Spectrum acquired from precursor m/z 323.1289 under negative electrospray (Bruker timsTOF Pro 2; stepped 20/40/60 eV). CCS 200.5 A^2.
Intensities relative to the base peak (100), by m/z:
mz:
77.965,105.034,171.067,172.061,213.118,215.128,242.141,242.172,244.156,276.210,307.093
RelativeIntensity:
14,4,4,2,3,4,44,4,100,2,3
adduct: [M-H]-
neutral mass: 324.1368
fragments: 244.156 C13H18N5-; 242.141 C13H16N5-; 77.965 NO2S-
formula: C13H20N6O2S
name: N-[(1-{2-methyl-7H-pyrrolo[2,3-d]pyrimidin-4-yl}piperidin-3-yl)methyl]aminosulfonamide
smiles: Cc1nc(N2CCCC(CNS(N)(=O)=O)C2)c2cc[nH]c2n1
